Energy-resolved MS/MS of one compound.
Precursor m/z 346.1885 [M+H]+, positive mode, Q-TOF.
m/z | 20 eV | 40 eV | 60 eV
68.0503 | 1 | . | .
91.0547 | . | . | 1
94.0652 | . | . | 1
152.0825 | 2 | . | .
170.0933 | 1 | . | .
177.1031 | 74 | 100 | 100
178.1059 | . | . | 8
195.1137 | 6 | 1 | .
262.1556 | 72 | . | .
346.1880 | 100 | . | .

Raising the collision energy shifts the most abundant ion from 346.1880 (C17H24N5O3+) to 177.1031 (C10H13N2O+).
- Label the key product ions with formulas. 262.1556 C14H20N3O2+; 177.1031 C10H13N2O+
- Deduce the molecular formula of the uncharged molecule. C17H23N5O3
- Structure, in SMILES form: C1C(O)CC(c2nc(C)no2)N1C(=O)c1cc(C2CCCCC2)n[nH]1
